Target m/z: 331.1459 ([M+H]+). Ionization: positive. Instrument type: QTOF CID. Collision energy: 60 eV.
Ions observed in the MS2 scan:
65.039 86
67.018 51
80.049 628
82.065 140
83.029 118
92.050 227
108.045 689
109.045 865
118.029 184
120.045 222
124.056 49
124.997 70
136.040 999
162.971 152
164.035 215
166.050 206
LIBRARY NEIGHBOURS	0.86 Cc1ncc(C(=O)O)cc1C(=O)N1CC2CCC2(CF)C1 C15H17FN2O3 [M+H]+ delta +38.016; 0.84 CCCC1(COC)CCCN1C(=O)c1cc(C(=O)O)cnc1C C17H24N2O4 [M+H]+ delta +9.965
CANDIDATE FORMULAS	C20H23ClO2 (-0.1 ppm), C12H25Cl2FN4O (-1.0 ppm), C18H19FN2O3 (+2.0 ppm), C10H26N4O4S2 (-2.8 ppm), C10H18N8O5 (-4.2 ppm); 58 CHNOPSFCl formulas within 10 ppm
FORMULA	C18H19FN2O3
PRECURSOR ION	C18H20FN2O3+
SMILES	CCCN(Cc1ccccc1F)C(=O)c1cc(C(=O)O)cnc1C
